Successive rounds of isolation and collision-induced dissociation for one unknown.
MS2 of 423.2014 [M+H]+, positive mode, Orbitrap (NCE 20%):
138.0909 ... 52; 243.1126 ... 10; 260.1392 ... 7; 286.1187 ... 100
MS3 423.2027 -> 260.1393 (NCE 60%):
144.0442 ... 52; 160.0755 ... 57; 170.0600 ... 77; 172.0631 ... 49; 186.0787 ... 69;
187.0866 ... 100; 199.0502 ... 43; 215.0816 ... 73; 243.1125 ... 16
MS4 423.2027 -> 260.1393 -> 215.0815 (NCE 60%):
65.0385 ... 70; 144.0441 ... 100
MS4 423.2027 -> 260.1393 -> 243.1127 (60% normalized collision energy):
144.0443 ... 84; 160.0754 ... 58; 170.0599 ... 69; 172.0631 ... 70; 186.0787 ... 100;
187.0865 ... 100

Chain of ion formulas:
C23H27N4O4+ -(C9H9NO2)-> C14H18N3O2+ -(C2H7N)-> C12H11N2O2+
C23H27N4O4+ -(C9H9NO2)-> C14H18N3O2+ -(H3N)-> C14H15N2O2+
Which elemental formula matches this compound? C23H26N4O4
Proposed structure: CCOc1ccc(-c2ccc(=O)n(CCNC(=O)Nc3cc(C)ccc3OC)n2)cc1
